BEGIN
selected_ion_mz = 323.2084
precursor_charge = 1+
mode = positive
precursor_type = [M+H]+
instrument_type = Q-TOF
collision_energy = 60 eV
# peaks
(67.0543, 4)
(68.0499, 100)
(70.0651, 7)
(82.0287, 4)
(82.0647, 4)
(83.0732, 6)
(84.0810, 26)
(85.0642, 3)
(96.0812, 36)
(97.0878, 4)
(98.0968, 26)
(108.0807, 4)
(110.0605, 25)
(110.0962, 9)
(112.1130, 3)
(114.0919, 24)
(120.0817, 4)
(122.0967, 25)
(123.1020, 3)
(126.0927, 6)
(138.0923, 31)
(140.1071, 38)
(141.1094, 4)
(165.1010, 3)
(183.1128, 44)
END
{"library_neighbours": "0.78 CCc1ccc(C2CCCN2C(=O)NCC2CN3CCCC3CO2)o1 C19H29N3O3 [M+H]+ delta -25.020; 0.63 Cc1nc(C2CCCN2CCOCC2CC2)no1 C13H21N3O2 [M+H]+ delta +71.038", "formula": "C16H26N4O3", "fragments": "183.1128 C9H15N2O2+; 140.1071 C8H14NO+; 138.0923 C8H12NO+; 110.0605 C6H8NO+; 98.0968 C6H12N+; 96.0812 C6H10N+; 84.0810 C5H10N+; 68.0499 C4H6N+", "name": "3-[(3,5-dimethyl-1,2-oxazol-4-yl)methyl]-1-({hexahydro-1H-pyrrolo[2,1-c][1,4]oxazin-3-yl}methyl)-3-methylurea", "smiles": "Cc1noc(C)c1CN(C)C(=O)NCC1CN2CCCC2CO1"}
